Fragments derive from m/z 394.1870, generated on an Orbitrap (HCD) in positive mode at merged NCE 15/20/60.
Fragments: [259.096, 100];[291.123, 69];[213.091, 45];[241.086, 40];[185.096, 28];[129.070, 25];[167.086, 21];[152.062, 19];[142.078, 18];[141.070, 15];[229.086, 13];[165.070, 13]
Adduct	[M+NH4]+
Formula	C20H24O7
Smiles	C=C(C)C(=O)OC1C(C=O)=CCCC(CO)=CC2OC(=O)C(=C)C2C1OC
